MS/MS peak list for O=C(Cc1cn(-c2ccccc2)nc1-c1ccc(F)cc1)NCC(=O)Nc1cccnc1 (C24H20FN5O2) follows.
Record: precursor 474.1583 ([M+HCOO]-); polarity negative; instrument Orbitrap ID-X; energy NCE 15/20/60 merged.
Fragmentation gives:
peakList:
  - [93.046, 346]
  - [150.067, 999]
  - [334.100, 68]
  - [428.153, 531]
